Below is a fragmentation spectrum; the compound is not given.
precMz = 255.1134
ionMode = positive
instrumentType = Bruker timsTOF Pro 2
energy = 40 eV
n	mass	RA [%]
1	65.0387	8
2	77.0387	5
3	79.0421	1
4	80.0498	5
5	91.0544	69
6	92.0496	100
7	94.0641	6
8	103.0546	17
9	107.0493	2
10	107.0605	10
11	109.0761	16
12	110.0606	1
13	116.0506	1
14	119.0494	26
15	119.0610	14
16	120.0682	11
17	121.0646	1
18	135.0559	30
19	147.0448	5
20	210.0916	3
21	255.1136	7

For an [M+H]+ ion, the uncharged species has mass 255.1134 - 1.0073 = 254.1061 Da.
A 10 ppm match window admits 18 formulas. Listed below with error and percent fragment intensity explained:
C12H15FN2O3 -2.2 ppm, 98%
C15H14N2O2 +2.3 ppm, 98%
C8H11FN8O +8.4 ppm, 97%
Coverage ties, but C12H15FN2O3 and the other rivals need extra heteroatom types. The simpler C15H14N2O2 is right (+2.3 ppm; RDBE 10).
Proposed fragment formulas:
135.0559 C7H7N2O+, loss of C8H8O
119.0610 C7H7N2+, loss of C8H8O2
119.0494 C8H7O+, loss of C7H8N2O
109.0761 C6H9N2+, loss of C9H6O2
103.0546 C8H7+, loss of C7H8N2O2
92.0496 C6H6N+, loss of C9H9NO2
91.0544 C7H7+, loss of C8H8N2O2; benzyl/tropylium
Substructure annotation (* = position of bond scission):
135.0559 *C(=O)NCc1cccnc1
119.0494 *C1Cc2ccccc2O1
109.0761 *NCc1cccnc1
92.0496 *Cc1cccnc1
The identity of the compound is O=C(NCc1cccnc1)C1Cc2ccccc2O1, formula C15H14N2O2.
A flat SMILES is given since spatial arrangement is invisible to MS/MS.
